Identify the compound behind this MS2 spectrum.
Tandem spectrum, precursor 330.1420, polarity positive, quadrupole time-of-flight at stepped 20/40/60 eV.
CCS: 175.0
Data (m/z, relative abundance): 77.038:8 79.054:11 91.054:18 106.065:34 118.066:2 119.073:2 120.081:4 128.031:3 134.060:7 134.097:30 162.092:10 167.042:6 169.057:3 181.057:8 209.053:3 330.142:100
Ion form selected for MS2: [M+H-H2O]+. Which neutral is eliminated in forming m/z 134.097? C9H6F2N2O. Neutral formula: C18H19F2N3O2. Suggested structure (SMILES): CCN(C(=O)CNc1cc(F)c(F)cc1NC(C)=O)c1ccccc1.
